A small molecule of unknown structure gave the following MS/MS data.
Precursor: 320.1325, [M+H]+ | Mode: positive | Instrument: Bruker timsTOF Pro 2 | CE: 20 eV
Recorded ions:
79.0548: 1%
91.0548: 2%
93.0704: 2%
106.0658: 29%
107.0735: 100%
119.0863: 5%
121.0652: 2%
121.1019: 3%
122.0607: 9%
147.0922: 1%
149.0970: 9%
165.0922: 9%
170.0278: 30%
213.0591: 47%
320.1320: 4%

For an [M+H]+ ion, the uncharged species has mass 320.1325 - 1.0073 = 319.1252 Da.
The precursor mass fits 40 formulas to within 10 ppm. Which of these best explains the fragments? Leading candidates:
C10H21N7OS2 +1.0 ppm, 100%
C12H16F3N5O2 -1.2 ppm, 100%
C13H20F2N3O2P -2.8 ppm, 100%
C17H21NO3S +3.2 ppm, 99%
C9H18ClN9O2 -6.2 ppm, 100%
Tie-break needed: C17H21NO3S = C10H21N7OS2 on fragment coverage. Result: C17H21NO3S (+3.2 ppm, RDBE 8).
Subformula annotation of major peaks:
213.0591 C10H13O3S+, loss of C7H9N
170.0278 C7H8NO2S+, loss of C10H14O
149.0970 C10H13O+, loss of C7H9NO2S
107.0735 C7H9N+, loss of C10H13O3S
106.0658 C7H8N+, loss of C10H14O3S
Note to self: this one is COc1ccc(C(C)C)cc1S(=O)(=O)Nc1ccccc1C, C17H21NO3S.
